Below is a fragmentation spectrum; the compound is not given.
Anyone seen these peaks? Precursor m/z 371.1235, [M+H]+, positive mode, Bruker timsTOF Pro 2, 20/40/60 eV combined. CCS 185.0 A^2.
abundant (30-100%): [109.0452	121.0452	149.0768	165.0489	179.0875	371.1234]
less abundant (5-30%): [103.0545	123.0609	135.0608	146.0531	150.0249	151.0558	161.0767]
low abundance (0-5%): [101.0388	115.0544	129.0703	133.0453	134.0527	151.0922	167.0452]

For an [M+H]+ ion, the uncharged species has mass 371.1235 - 1.0073 = 370.1162 Da.
121 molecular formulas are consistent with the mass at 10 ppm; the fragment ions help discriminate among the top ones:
C17H20F2N2O3S -0.1 ppm, 100%
C18H24FO3PS -1.5 ppm, 100%
C17H18ClF3N4 -2.7 ppm, 100%
C20H19FN2O2S +3.0 ppm, 99%
Candidates C20H19FN2O2S and C17H18ClF3N4 share identical fragment coverage; final call C20H19FN2O2S (+3.0 ppm, RDBE 12).
Main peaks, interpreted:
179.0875 C11H12FO+, loss of C9H8N2OS
161.0767 C11H10F+, loss of C9H10N2O2S
149.0768 C10H10F+, loss of C10H10N2O2S
135.0608 C9H8F+, loss of C11H12N2O2S
123.0609 C8H8F+, loss of C12H12N2O2S
121.0452 C8H6F+, loss of C12H14N2O2S
109.0452 C7H6F+, loss of C13H14N2O2S; fluorobenzyl
Substructure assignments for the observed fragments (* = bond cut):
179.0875 *C1(c2ccc(F)cc2)CCOCC1
Record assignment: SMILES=C1COCCC1(C(=O)N(C)c1nc2ccccc2s1)c1ccc(F)cc1; formula=C20H19FN2O2S
